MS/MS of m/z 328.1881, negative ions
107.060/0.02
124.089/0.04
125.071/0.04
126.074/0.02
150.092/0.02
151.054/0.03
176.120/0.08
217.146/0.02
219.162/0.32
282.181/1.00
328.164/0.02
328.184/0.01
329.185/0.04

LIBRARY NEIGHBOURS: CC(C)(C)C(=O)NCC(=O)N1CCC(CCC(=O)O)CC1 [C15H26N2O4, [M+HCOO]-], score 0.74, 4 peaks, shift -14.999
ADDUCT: [M+HCOO]-
FORMULA: C14H25N3O3
FRAGMENTS: 282.181 C14H24N3O3-, 176.120 C10H14N3-, 125.071 C6H9N2O-, 124.089 C6H10N3-
GROUPS: alcohol, urea
SMILES: Cc1nc(CNC(=O)NC(CCO)C(C)(C)C)oc1C
INSTRUMENT: Bruker timsTOF Pro 2
COLLISION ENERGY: 20/40/60 eV combined
CCS: 183.1
